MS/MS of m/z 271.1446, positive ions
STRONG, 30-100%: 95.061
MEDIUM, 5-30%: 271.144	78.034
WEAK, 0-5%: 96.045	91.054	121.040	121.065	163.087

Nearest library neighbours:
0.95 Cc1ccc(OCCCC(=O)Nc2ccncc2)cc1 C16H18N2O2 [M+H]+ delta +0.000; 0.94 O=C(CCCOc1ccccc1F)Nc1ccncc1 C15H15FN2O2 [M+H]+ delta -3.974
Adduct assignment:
[M+H]+
Formula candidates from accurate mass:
C16H18N2O2 (+1.8 ppm), C10H20F2N2O4 (-6.6 ppm), C9H15FN8O (+7.5 ppm), C11H24FO4P (-8.5 ppm), C12H24ClFO3 (-9.2 ppm); 20 CHNOPSFCl formulas within 10 ppm
Which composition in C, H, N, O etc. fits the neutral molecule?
C16H18N2O2
MS2 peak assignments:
95.061 C5H7N2+, 78.034 C5H4N+
Which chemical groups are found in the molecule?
amide, benzene ring, pyridine
What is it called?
4-(2-methylphenoxy)-N-(pyridin-4-yl)butanamide
Tentative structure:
Cc1ccccc1OCCCC(=O)Nc1ccncc1
MS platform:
Bruker timsTOF Pro 2
CE:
stepped 20/40/60 eV
CCS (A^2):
164.0
